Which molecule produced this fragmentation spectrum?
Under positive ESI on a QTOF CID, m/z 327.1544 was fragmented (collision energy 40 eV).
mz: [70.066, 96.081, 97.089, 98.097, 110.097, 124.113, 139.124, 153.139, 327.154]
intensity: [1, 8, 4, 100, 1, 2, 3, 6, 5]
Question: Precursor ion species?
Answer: [M+H]+
Question: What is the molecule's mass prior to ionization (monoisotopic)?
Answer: 326.1464
Question: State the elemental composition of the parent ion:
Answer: C16H24FN2O2S+
Question: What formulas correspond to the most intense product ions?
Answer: 153.139 C9H17N2+; 98.097 C6H12N+; 97.089 C6H11N+; 96.081 C6H10N+
Question: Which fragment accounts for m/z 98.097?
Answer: C6H12N+
Question: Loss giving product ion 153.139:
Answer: C7H7FO2S
Question: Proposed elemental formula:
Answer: C16H23FN2O2S
Question: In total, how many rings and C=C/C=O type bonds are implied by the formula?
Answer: 6
Question: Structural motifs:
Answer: tertiary amine; sulfonamide; benzene ring; piperidine; piperazine; aryl fluoride
Question: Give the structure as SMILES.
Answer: C1CCC2CN(S(=O)(=O)c3ccc(F)cc3C)C(C)CN2C1
Question: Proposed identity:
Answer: 2-(4-fluoro-2-methylbenzenesulfonyl)-3-methyl-octahydro-1H-pyrido[1,2-a]pyrazine
